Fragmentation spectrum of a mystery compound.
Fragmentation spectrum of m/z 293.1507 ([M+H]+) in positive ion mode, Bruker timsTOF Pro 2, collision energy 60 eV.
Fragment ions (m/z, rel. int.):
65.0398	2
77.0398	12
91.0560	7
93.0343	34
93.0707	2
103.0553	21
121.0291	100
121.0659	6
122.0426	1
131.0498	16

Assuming [M+H]+, what neutral mass results? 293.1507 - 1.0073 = 292.1434 Da.
Formula: C15H20N2O4, +3.8 ppm, RDBE 7 (one of 25 candidates at 10 ppm).
Interpretation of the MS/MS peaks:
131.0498 C9H7O+, loss of C6H14N2O3
121.0659 C8H9O+, loss of C7H12N2O3
121.0291 C7H5O2+, loss of C8H16N2O2
103.0553 C8H7+, loss of C7H14N2O4
93.0343 C6H5O+, loss of C9H16N2O3
91.0560 C7H7+, loss of C8H14N2O4
77.0398 C6H5+, loss of C9H16N2O4; phenyl
Interpreted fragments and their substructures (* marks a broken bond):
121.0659 *c1ccccc1OCC
121.0291 *Oc1ccccc1C(*)=O
93.0343 *Oc1ccccc1*
77.0398 *c1ccccc1*
This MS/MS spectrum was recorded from CCOc1ccccc1C(=O)N1CCOC(C(=O)NC)C1, which has the formula C15H20N2O4.
